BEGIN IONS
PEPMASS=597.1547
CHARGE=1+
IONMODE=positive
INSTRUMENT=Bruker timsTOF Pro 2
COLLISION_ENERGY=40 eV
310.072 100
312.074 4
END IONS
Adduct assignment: [2M+Na]+
Molecular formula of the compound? C12H17NO5S
Determine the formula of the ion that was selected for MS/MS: C24H34N2NaO10S2+
Top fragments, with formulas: 310.072 C12H17NNaO5S+
